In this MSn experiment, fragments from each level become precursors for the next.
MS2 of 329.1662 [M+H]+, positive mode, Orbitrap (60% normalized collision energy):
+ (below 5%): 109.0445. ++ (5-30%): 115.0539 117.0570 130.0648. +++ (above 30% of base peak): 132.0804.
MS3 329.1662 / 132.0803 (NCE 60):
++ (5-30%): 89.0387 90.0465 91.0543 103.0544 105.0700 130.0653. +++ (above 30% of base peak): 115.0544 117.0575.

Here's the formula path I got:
C19H22FN2O2+, minus C10H12FNO2 gives C9H10N+
formula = C19H21FN2O2
smiles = CC(Cc1ccccc1F)NC(=O)NC1Cc2ccccc2C1O
name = rac-1-[1-(2-fluorophenyl)propan-2-yl]-3-[(1R,2R)-1-hydroxy-2,3-dihydro-1H-inden-2-yl]urea
